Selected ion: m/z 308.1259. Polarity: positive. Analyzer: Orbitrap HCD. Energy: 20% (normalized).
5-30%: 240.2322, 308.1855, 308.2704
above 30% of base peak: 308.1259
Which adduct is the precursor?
[M+Na]+
Best-fit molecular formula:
C17H19NO3
Parent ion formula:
C17H19NNaO3+
